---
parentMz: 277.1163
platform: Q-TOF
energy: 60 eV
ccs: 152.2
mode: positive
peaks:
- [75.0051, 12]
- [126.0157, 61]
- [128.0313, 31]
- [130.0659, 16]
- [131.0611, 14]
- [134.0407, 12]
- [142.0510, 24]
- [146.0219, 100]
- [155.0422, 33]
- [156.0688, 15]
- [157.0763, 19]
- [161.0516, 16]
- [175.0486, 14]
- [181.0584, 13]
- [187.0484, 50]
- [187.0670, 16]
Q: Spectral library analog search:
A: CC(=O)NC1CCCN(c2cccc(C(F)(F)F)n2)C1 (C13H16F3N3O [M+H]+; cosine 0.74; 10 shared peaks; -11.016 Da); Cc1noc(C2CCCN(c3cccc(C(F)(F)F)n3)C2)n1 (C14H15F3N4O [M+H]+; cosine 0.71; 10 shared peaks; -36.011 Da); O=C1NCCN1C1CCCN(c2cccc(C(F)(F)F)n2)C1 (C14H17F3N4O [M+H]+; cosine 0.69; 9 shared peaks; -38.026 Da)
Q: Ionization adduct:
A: [M+H]+
Q: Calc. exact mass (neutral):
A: 276.1086
Q: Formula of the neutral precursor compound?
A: C12H15F3N2O2
Q: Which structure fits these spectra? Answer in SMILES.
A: C1(OC)CC(CO)N(c2cccc(C(F)(F)F)n2)C1
